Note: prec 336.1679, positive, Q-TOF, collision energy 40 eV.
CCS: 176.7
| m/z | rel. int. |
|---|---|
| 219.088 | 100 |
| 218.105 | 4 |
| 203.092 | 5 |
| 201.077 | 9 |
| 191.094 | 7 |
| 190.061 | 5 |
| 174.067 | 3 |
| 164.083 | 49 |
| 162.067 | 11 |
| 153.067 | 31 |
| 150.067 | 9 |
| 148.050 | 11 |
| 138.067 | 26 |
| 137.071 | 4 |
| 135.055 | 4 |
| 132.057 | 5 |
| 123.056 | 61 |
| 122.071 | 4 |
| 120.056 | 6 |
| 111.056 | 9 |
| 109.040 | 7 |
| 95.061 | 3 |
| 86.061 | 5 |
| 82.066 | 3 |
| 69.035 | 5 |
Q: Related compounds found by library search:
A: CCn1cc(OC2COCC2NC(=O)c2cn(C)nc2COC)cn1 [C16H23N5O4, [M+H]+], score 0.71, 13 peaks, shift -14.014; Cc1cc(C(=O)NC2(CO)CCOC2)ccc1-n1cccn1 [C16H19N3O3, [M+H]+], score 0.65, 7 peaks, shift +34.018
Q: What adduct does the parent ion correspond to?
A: [M+H]+
Q: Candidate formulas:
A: C13H26N3O5P (-1.1 ppm), C9H23F2N5O6 (-3.0 ppm), C15H21N5O4 (+3.8 ppm); 34 CHNOPSFCl formulas within 10 ppm
Q: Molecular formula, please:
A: C15H21N5O4
Q: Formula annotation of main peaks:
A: 164.083 C8H10N3O+, 153.067 C7H9N2O2+, 148.050 C7H6N3O+, 138.067 C6H8N3O+, 123.056 C6H7N2O+
Q: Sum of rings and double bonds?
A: 8
Q: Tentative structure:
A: COCc1nn(C)cc1C(=O)NC1COCC1Oc1cnn(C)c1
Q: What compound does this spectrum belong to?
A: 3-(methoxymethyl)-1-methyl-N-[(3S,4S)-4-[(1-methyl-1H-pyrazol-4-yl)oxy]oxolan-3-yl]-1H-pyrazole-4-carboxamide
